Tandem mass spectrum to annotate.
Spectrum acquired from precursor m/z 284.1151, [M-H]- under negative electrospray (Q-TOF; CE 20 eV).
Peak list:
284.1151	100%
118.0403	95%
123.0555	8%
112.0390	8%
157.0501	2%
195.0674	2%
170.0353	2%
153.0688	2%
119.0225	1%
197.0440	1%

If [M-H]- is correct, the neutral compound is 284.1151 + 1.0073 = 285.1224 Da.
Elemental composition C14H15N5O2 (-0.7 ppm, RDBE 10), picked from 20 formulas within 10 ppm.
My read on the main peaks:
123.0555 C6H7N2O-, loss of C8H7N3O
118.0403 C6H4N3-, loss of C8H10N2O2
112.0390 C5H6NO2-, loss of C9H8N4
So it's Cc1noc(C2OCCC2CNc2cnccc2C#N)n1, which fits C14H15N5O2.
